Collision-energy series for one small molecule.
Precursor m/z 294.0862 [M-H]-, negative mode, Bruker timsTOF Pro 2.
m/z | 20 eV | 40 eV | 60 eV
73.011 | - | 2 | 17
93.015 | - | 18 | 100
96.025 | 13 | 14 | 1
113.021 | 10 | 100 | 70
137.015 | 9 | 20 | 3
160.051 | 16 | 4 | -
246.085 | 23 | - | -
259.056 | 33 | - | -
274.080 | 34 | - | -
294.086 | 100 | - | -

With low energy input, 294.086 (C14H11F3N3O-) is the prominent product ion; with high energy input, 93.015 (C6H2F-) is.
- Fragment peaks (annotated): 274.080 C14H10F2N3O-; 259.056 C13H7F2N3O-; 246.085 C13H10F2N3-; 160.051 C8H6N3O-; 137.015 C6H2FN2O-; 113.021 C6H3F2-; 96.025 C5H3FN-; 93.015 C6H2F-
- Write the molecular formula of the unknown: C14H12F3N3O
- 2D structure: CN(Cc1ccc(F)c(F)c1)C(=O)Nc1ccncc1F
